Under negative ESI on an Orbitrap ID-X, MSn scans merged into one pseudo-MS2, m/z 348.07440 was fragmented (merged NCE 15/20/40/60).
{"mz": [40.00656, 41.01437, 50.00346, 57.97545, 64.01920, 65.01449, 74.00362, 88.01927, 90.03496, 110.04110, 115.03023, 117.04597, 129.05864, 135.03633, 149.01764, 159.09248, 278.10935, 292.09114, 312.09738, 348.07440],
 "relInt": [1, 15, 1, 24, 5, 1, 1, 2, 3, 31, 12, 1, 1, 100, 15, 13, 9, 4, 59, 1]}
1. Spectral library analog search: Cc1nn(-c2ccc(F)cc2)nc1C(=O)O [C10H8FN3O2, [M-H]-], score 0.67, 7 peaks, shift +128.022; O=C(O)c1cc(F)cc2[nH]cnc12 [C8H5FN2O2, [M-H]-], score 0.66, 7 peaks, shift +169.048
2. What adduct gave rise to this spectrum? [M+Cl]-
3. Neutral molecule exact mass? 313.1049
4. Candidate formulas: C17H16FN3S (+0.3 ppm), C7H14F3N9S (+1.6 ppm), C10H20ClN3O6 (+3.0 ppm), C14H17F2N3OS (-3.3 ppm), C12H11N9O2 (+4.6 ppm); 22 CHNOPSFCl formulas within 5 ppm
5. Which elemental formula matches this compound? C17H16FN3S
6. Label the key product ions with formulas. 312.09738 C17H15FN3S-, 292.09114 C17H14N3S-, 159.09248 C10H11N2-, 149.01764 C7H5N2S-, 110.04110 C6H5FN-, 57.97545 CNS-
7. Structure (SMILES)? Fc1ccccc1NC(=S)NCCc1c[nH]c2ccccc12
8. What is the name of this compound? 1-(2-fluorophenyl)-3-[2-(1H-indol-3-yl)ethyl]thiourea
